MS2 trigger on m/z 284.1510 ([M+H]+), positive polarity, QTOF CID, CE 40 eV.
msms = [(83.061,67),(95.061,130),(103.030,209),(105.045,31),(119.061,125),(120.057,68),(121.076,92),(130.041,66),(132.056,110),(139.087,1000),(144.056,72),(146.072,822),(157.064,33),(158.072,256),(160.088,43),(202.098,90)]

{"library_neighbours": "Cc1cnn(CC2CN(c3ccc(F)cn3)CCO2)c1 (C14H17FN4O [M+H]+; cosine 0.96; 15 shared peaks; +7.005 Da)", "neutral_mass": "283.1433", "formula": "C15H17N5O", "groups": "nitrile, pyridine, morpholine, pyrazole", "smiles": "Cc1cnn(CC2CN(c3cc(C#N)ccn3)CCO2)c1"}
